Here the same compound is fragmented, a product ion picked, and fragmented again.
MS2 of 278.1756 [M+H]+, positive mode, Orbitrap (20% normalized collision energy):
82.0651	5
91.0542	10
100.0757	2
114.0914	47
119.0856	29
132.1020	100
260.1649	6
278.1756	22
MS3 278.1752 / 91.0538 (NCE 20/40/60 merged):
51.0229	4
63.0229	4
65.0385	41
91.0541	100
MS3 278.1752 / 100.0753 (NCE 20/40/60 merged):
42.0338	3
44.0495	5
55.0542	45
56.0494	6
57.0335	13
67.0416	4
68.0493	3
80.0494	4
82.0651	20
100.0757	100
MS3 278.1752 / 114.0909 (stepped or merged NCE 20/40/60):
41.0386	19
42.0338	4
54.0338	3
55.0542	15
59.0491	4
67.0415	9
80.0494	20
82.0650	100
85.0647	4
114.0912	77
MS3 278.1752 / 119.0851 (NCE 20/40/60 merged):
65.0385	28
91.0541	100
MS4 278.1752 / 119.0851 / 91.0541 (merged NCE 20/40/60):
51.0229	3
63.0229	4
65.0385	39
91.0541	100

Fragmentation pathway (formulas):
C16H24NO3+, minus C9H17NO3 gives C7H7+
C16H24NO3+, minus C11H14O2 gives C5H10NO+
C16H24NO3+, minus C10H12O2 gives C6H12NO+
C16H24NO3+, minus C7H13NO3 gives C9H11+, minus C2H4 gives C7H7+
So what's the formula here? C16H23NO3
SMILES: CCC(C(=O)N1CC(OC)CC1CO)c1ccccc1
